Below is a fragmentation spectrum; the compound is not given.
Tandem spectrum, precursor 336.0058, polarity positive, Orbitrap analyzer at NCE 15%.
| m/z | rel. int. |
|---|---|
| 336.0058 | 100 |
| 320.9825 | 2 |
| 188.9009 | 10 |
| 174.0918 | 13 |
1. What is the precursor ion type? [M+H]+
2. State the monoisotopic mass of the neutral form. 334.9979
3. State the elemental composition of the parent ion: C15H15BrNOS+
4. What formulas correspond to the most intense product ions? 188.9009 C5H2BrOS+; 174.0918 C11H12NO+
5. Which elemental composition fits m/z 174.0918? C11H12NO+
6. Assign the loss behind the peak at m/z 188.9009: C10H13N
7. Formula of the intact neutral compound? C15H14BrNOS
8. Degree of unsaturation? 9
9. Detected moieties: ketone, aniline nitrogen, benzene ring, thiophene, aryl bromide
10. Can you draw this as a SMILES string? O=C(C=Cc1ccc(N(C)C)cc1)c1ccc(Br)s1
